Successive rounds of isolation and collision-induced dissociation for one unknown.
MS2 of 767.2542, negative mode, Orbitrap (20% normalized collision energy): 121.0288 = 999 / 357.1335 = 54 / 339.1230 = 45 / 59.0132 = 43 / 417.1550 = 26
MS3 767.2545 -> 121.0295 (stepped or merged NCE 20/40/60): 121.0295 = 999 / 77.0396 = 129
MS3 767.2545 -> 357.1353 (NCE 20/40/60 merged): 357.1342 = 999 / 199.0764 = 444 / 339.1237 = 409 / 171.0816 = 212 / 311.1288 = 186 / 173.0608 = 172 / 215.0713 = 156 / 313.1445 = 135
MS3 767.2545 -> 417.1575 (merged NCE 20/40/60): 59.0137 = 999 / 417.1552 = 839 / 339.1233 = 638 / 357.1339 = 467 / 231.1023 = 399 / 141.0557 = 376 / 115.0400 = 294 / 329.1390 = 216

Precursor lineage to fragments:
C39H43O16- -(C32H38O14)-> C7H5O2-
adduct: [M+HCOO]-
formula: C38H42O14
class: Carboxylic acids and derivatives
np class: Terpenoids / Diterpenoids / Jatrophane diterpenoids
smiles: C=C1C(OC(=O)c2ccccc2)C(O)C(=O)C(C)(C)C2OC2C(C)C(=O)C2(OC(C)=O)C(C1OC(=O)c1ccccc1)C(OC(C)=O)C(C)(O)C2O
name: Kansuinine B
